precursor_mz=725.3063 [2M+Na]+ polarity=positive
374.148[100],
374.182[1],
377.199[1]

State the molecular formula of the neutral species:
C20H21N3O3
Unsaturation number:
12
Which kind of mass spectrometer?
Bruker timsTOF Pro 2
Which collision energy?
60 eV
CCS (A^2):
258.1
